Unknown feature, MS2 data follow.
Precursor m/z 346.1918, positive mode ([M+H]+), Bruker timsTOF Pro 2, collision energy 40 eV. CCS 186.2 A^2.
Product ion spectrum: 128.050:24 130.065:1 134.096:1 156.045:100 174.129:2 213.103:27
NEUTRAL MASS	345.1841
PRECURSOR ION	C22H24N3O+
FRAGMENTS	213.103 C13H13N2O+, 156.045 C10H6NO+, 128.050 C9H6N+
FORMULA	C22H23N3O
RDBE	13
GROUPS	amide, tertiary amine, benzene ring, pyridine
SMILES	CC(CNC(=O)c1cccc2ncccc12)N1CCc2ccccc2C1
